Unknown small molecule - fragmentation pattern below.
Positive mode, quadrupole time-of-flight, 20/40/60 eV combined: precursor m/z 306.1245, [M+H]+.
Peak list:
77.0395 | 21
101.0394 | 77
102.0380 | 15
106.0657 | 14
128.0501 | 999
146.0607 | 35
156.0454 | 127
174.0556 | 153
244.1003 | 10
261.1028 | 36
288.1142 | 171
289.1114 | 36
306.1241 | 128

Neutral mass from [M+H]+: 306.1245 - 1.0073 = 305.1172 Da.
We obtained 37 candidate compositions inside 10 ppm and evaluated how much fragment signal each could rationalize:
C15H16FN3O3 -1.1 ppm, 95%
C18H15N3O2 +2.6 ppm, 97%
C8H13F2N9O2 +3.9 ppm, 97%
Fragment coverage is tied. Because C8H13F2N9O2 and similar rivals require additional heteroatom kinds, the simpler C18H15N3O2 is chosen (+2.6 ppm; RDBE 13).
Main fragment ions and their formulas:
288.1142 C18H14N3O+, loss of water (H2O)
261.1028 C17H13N2O+, loss of formamide (or NH3 + CO) (CH3NO)
156.0454 C10H6NO+, loss of C8H10N2O
128.0501 C9H6N+, loss of C9H10N2O2
101.0394 C8H5+, loss of C10H11N3O2
Substructure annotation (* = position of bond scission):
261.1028 *Cc1ccc(NC(=O)c2nccc3ccccc23)cc1
156.0454 *C(=O)c1nccc2ccccc12
128.0501 *c1nccc2ccccc12
Final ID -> NC(=O)Cc1ccc(NC(=O)c2nccc3ccccc23)cc1 | C18H15N3O2
